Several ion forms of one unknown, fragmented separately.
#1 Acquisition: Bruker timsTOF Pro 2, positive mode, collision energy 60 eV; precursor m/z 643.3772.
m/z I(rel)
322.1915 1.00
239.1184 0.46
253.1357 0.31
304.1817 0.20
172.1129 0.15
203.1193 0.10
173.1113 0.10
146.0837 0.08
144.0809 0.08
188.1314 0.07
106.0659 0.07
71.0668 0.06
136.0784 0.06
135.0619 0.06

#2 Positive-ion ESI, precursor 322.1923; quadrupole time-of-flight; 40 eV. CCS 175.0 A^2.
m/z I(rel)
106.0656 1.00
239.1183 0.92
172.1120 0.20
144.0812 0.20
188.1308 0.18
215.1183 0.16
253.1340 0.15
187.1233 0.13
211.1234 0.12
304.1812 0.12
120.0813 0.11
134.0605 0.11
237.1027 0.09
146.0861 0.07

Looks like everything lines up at 321.1850 from 643.3772 as [2M+H]+, 321.1850 from 322.1923 as [M+H]+ neutral.
Neutral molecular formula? C20H23N3O. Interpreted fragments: from the [M+H]+ precursor, 239.1183 C15H15N2O+, 188.1308 C12H16N2+, 172.1120 C12H14N+, 144.0812 C10H10N+, 106.0656 C7H8N+. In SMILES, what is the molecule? CCc1ccnc(C(=O)N2CC3CCCN3Cc3ccccc32)c1.
